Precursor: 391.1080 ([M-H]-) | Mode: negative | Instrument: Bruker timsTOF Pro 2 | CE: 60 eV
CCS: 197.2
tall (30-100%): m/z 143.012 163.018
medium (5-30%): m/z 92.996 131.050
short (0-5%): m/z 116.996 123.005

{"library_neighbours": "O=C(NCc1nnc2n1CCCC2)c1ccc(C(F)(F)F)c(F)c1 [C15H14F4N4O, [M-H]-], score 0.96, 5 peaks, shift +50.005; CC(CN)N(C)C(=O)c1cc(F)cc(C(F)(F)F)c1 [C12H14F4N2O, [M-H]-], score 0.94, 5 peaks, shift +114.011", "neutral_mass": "392.1148", "formula": "C20H16F4N2O2", "rdbe": "12", "smiles": "Cc1ccc(-c2nc(CCNC(=O)c3ccc(C(F)(F)F)c(F)c3)co2)cc1"}
